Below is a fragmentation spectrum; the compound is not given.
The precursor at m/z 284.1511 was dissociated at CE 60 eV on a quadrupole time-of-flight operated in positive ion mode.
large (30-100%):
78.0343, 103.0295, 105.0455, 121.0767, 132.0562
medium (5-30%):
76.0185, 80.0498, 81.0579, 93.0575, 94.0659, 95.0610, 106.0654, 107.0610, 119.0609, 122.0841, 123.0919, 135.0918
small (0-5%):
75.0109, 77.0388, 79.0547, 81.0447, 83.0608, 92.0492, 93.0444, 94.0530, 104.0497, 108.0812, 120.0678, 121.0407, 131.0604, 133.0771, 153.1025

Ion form [M+H]+; neutral M computed as 284.1511 - 1.0073 = 283.1438.
10 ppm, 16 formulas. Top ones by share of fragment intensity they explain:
C15H17N5O +1.8 ppm, 100%
C12H18FN5O2 -2.2 ppm, 100%
C13H22N3O2P -4.0 ppm, 100%
Equal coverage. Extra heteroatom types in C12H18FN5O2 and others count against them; C15H17N5O stands (+1.8 ppm, RDBE 10).
Annotated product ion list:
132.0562 C7H6N3+, loss of C8H12N2O
122.0841 C7H10N2+, loss of C8H8N3O
121.0767 C7H9N2+, loss of C8H9N3O
107.0610 C6H7N2+, loss of C9H11N3O
105.0455 C6H5N2+, loss of C9H13N3O
103.0295 C6H3N2+, loss of C9H15N3O
95.0610 C5H7N2+, loss of C10H11N3O
78.0343 C5H4N+, loss of C10H14N4O
76.0185 C5H2N+, loss of C10H16N4O
For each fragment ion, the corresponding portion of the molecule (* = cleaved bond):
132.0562 *CNc1ncccc1C#N
107.0610 *CNc1ncccc1*
105.0455 *c1ncccc1C#N
103.0295 *c1ncccc1C#N
Verdict: Cn1nccc1C1OCCC1CNc1ncccc1C#N (formula C15H17N5O).
